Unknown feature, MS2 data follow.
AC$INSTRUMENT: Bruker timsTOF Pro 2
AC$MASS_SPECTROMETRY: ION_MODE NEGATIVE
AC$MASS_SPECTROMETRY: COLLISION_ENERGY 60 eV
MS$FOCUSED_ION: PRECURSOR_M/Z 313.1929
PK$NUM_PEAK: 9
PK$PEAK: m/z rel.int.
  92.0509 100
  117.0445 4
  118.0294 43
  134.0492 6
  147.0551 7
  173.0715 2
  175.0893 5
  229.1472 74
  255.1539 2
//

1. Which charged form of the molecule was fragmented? [M-H]-
2. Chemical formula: C19H26N2O2
3. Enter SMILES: CC1(C)CCCC(C(=O)Nc2ccc(C(=O)NC3CC3)cc2)C1
